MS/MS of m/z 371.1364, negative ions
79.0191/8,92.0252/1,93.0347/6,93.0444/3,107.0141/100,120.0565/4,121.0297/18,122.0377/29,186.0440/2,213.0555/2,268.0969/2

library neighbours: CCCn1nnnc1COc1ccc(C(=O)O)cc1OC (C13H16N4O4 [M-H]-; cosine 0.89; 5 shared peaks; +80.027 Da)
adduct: [M-H]-
candidate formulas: C18H20N4O5 (+0.8 ppm), C19H16N8O (-2.8 ppm), C19H21FN4OS (+4.5 ppm), C18H23ClF2N2O2 (+5.5 ppm); 101 CHNOPSFCl formulas within 10 ppm
formula: C18H20N4O5
fragments: 121.0297 C7H5O2-, 107.0141 C6H3O2-, 79.0191 C5H3O-
groups: carboxylic acid, amide, methoxy, benzene ring, piperazine, pyrimidine
smiles: COc1cc(C(=O)O)ccc1OCC(=O)N1CCN(c2ncccn2)CC1
instrument: Bruker timsTOF Pro 2
collision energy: 60 eV
ccs: 194.2
